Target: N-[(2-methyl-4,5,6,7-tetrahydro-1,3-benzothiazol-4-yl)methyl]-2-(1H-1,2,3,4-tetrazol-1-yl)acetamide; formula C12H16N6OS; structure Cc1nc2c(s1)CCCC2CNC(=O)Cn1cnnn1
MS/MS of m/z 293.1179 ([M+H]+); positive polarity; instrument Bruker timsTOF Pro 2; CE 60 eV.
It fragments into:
{"mz": [150.0369, 125.0430, 111.0298, 97.0130, 97.0105, 94.0650, 92.0627, 91.0544, 85.0084, 81.0696, 77.0383, 65.0382], "intensity": [0.244, 0.093, 0.085, 0.083, 0.316, 0.076, 0.255, 1.000, 0.075, 0.191, 0.164, 0.117], "ion": ["C8H8NS+", "C7H9S+", "C3H3N4O+", "", "C5H5S+", "C6H8N+", "", "", "", "", "", "C5H5+"]}
Ion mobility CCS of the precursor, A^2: 161.1
